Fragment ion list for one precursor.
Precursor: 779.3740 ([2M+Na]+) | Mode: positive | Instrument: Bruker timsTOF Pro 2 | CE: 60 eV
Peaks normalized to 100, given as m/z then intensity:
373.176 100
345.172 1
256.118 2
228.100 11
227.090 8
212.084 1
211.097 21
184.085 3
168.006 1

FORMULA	C19H22N8O
SMILES	C(C(=O)NC1CCCN(c2cccnn2)C1)n1nnc(-c2ccc(C)cc2)n1
NAME	2-[5-(4-methylphenyl)-2H-1,2,3,4-tetrazol-2-yl]-N-[1-(pyridazin-3-yl)piperidin-3-yl]acetamide
